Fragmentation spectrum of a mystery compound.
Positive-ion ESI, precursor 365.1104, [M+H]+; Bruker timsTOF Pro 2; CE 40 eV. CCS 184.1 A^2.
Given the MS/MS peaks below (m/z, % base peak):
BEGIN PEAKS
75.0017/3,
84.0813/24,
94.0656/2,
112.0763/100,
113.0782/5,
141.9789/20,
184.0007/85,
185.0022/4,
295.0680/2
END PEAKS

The [M+H]+ assignment implies a neutral mass of 365.1104 - 1.0073 = 364.1031 Da.
Of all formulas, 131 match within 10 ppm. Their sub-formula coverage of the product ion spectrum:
C11H23F2N2O5PS -0.6 ppm, 98%
C16H20N4O2S2 +1.0 ppm, 98%
C13H16ClF3N6O +1.4 ppm, 97%
C11H15F3N8OS -2.9 ppm, 98%
Tie-break: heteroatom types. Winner C16H20N4O2S2 (+1.0 ppm, RDBE 9); runner-up C11H15F3N8OS needs more element kinds.
Explaining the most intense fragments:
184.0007 C6H6N3S2+, loss of C10H15NO2
112.0763 C6H10NO+, loss of C10H11N3OS2
84.0813 C5H10N+, loss of C11H11N3O2S2; tetrahydropyridinium (piperidine type)
All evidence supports C16H20N4O2S2 with the connectivity CC(C)C(=O)N1CCC(C(=O)Nc2nc(-c3cccs3)ns2)CC1.
